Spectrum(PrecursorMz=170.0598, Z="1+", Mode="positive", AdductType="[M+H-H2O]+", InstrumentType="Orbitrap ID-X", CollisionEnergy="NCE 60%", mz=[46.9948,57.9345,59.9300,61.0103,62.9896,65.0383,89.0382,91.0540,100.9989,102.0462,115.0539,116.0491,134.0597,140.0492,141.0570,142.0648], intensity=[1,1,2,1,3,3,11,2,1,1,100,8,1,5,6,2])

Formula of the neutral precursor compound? C11H9NO2. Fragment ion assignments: 141.0570 C10H7N+; 140.0492 C10H6N+. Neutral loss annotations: CH2O (formaldehyde) to 140.0492. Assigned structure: Cc1ccc2cccc(C(=O)O)c2n1. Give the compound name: 2-methylquinoline-8-carboxylic Acid.
